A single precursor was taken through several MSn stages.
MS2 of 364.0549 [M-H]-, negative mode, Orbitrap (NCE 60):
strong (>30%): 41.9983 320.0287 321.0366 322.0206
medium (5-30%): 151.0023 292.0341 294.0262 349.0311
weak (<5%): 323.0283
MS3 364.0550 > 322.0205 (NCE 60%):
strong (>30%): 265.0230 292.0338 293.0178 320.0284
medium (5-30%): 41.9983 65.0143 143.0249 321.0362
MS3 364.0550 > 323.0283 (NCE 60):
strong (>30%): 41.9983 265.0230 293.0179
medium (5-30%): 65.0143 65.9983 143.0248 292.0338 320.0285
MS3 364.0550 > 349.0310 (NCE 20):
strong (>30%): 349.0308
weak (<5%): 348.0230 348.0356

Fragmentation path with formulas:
C19H11FN3O2S- -(C2H4N)-> C17H7FN2O2S-
C19H11FN3O2S- -(C2H3N)-> C17H8FN2O2S-
C19H11FN3O2S- -(CH3)-> C18H8FN3O2S-
{"formula": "C19H12FN3O2S", "name": "Afizagabar", "smiles": "CC1=NN=C(c2cc3c(F)cccc3s2)c2cc3oc(=O)[nH]c3cc2C1"}
